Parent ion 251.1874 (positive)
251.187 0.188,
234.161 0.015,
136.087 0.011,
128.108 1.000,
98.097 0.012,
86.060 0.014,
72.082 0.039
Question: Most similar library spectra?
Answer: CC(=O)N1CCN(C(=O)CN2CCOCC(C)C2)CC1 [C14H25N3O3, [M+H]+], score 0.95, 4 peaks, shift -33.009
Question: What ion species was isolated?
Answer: [M+H]+
Question: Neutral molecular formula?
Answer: C13H22N4O
Question: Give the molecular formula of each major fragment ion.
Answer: 128.108 C7H14NO+; 72.082 C4H10N+
Question: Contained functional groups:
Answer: tertiary amine
Question: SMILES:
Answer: n1(C)c(CN2CCOCC(C)C2)nnc1C1CC1
Question: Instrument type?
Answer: Bruker timsTOF Pro 2
Question: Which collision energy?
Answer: stepped 20/40/60 eV
Question: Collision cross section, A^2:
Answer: 159.2
